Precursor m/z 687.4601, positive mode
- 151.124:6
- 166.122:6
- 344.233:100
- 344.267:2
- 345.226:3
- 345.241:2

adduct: [2M+H]+
formula: C20H29N3O2
fragments: 344.233 C20H30N3O2+, 166.122 C10H16NO+, 151.124 C9H15N2+
rdbe: 8
smiles: Cc1c(NC(=O)C2CCC(NC(=O)C3CC3)CC2)cccc1N(C)C
instrument: Bruker timsTOF Pro 2
collision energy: 40 eV
ccs: 274.1
